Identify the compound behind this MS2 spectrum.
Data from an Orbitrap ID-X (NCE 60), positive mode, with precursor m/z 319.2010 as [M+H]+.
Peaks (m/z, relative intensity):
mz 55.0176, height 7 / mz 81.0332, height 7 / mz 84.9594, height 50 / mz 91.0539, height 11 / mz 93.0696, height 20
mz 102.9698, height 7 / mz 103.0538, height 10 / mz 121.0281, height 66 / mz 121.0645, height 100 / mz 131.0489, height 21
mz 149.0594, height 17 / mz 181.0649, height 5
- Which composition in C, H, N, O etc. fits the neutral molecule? C18H26N2O3
- Which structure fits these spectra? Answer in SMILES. CC(C)(C)OC(=O)N1CCC(C(=O)NCc2ccccc2)CC1
- Library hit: N-BENZYL 1-BOC-PIPERIDINE-4-CARBOXAMIDE
